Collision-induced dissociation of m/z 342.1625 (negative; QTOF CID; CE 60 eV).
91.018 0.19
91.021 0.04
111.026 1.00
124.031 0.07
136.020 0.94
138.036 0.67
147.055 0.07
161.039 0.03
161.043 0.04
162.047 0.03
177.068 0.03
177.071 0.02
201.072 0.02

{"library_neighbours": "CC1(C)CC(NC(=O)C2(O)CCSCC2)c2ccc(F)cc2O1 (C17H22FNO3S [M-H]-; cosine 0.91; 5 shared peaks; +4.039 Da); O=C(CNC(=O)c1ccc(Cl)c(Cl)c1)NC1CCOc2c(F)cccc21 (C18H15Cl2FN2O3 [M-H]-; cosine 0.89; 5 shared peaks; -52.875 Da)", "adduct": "[M-H]-", "formula": "C19H22FN3O2", "groups": "amide, benzene ring, aryl fluoride, alkyne", "smiles": "C#CCCC1(CCC(=O)NC2CC(C)(C)Oc3cc(F)ccc32)N=N1", "name": "3-[3-(but-3-yn-1-yl)-3H-diazirin-3-yl]-N-(7-fluoro-2,2-dimethyl-3,4-dihydro-2H-1-benzopyran-4-yl)propanamide"}
